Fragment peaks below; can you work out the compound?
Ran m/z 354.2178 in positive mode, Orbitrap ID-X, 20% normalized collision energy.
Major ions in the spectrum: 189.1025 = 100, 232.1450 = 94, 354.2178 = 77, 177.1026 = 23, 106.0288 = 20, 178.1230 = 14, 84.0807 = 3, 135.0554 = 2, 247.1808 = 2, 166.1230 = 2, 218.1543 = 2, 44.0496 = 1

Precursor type [M+H]+; M(neutral) = 354.2178 - 1.0073 = 353.2105 Da.
Tolerance 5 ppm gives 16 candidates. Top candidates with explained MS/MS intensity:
C21H27N3O2 +0.6 ppm, 100%
C18H28FN3O3 -2.7 ppm, 100%
C14H24FN9O +4.9 ppm, 100%
Fragment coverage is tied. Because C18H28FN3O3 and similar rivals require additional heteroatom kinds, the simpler C21H27N3O2 is chosen (+0.6 ppm; RDBE 10).
Annotated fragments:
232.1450 C13H18N3O+, loss of C8H10O
189.1025 C11H13N2O+, loss of C10H15NO
178.1230 C11H16NO+, loss of C10H12N2O
177.1026 C10H13N2O+, loss of C11H15NO
106.0288 C6H4NO+, loss of C15H24N2O
Record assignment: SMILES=Cc1ccc(C)c(OCCNC2CCN(C(=O)c3ccncc3)CC2)c1; formula=C21H27N3O2
